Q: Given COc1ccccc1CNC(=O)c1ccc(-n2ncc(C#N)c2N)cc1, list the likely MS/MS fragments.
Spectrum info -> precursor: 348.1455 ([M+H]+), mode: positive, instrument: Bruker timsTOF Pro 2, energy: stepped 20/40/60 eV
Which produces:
121.065 (999, C8H9O+), 91.055 (849, C7H7+), 211.062 (506, C11H7N4O+), 93.070 (76, C7H9+), 156.056 (72, C9H6N3+), 183.067 (37, C10H7N4+), 129.045 (25)
Collision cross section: 192.7
